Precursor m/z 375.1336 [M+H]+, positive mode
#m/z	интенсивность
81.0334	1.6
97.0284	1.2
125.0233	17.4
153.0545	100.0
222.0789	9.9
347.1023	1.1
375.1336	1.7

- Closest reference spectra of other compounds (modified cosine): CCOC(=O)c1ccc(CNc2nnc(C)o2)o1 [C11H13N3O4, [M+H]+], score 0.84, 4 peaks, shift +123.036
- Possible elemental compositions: C22H18N2O4 (-0.9 ppm), C13H24ClFN2O7 (+1.9 ppm), C15H15FN8O3 (+3.2 ppm), C23H14N6 (-4.5 ppm); 60 CHNOPSFCl formulas within 5 ppm
- What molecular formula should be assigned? C22H18N2O4
- Formula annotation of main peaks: 222.0789 C14H10N2O+; 153.0545 C8H9O3+; 125.0233 C6H5O3+
- In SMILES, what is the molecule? O=C(OCC)c1ccc(COc2ccc(-c3cnc4ccccc4n3)cc2)o1
- What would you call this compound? ethyl 5-{[4-(2-quinoxalinyl)phenoxy]methyl}-2-furoate
- Which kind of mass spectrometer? Orbitrap ID-X
- CE: 30% (normalized)
